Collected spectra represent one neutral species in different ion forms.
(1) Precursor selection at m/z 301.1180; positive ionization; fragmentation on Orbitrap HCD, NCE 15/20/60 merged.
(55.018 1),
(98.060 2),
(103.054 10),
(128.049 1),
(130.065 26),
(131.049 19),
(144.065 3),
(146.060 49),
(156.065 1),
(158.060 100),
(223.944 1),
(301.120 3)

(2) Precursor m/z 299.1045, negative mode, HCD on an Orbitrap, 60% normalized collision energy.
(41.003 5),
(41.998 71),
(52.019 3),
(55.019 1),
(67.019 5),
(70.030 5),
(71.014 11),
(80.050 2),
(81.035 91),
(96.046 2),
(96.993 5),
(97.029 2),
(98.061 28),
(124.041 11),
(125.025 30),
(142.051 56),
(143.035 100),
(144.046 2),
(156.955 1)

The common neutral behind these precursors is 300.1107 from 301.1180 as [M+H]+; 300.1118 from 299.1045 as [M-H]-.
- Elemental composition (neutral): C16H16N2O4
- List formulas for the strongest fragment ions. from the [M+H]+ precursor, 158.060 C10H8NO+; 146.060 C9H8NO+; 130.065 C9H8N+
- Identify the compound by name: rac-(1R,2R)-2-{[(1-oxo-1,2-dihydroisoquinolin-4-yl)methyl]carbamoyl}cyclobutane-1-carboxylic acid
- Deduced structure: O=C(O)C1CCC1C(=O)NCc1c[nH]c(=O)c2ccccc12
